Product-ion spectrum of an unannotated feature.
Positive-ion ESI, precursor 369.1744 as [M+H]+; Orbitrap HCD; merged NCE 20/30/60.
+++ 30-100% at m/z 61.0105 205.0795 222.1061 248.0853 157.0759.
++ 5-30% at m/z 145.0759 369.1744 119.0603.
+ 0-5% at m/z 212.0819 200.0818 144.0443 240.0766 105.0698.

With [M+H]+ as the ion type, we get M = 369.1744 - 1.0073 = 368.1671.
5 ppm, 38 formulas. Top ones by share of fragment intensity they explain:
C20H24N4OS +0.1 ppm, 100%
C12H20N10O4 +0.6 ppm, 71%
C10H22F2N10OS +1.2 ppm, 85%
C17H25FN4O2S -3.0 ppm, 99%
C13H21FN10S +4.3 ppm, 85%
Tie-break: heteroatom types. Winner C20H24N4OS (+0.1 ppm, RDBE 11); runner-up C17H25FN4O2S needs more element kinds.
Which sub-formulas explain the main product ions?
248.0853 C12H14N3OS+, loss of C8H11N
222.1061 C11H16N3S+, loss of C9H9NO
205.0795 C11H13N2S+, loss of C9H12N2O
157.0759 C10H9N2+, loss of C10H16N2OS
145.0759 C9H9N2+, loss of C11H16N2OS
119.0603 C7H7N2+, loss of C13H18N2OS
61.0105 C2H5S+, loss of C18H20N4O
Taken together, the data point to O=C(NCCc1ccccc1)NC(CCSC)c1nc2ccccc2[nH]1 (C20H24N4OS).
